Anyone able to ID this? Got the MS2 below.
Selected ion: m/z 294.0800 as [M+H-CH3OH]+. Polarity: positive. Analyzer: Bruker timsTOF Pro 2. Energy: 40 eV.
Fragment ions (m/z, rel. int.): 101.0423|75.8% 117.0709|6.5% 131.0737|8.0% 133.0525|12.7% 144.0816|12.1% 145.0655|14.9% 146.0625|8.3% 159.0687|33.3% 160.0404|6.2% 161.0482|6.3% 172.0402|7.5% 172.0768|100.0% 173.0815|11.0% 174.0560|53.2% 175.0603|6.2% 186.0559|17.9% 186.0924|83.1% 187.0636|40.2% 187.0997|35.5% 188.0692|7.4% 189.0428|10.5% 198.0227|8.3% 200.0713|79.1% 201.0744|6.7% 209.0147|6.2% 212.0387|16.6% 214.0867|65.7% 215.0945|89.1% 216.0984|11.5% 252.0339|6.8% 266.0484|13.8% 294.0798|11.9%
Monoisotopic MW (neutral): 325.0984. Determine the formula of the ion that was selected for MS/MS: C14H16NO4S+. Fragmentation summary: 215.0945 C13H13NO2+; 214.0867 C13H12NO2+; 200.0713 C12H10NO2+; 186.0924 C12H12NO+; 172.0768 C11H10NO+. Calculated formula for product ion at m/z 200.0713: C12H10NO2+. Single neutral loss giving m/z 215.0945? CH3O2S. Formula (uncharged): C15H19NO5S. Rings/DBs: 7. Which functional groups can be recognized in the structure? amide; methoxy; benzene ring. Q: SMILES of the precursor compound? COC(C(=O)N1CCOc2ccc(S(C)(=O)=O)cc21)C1CC1.
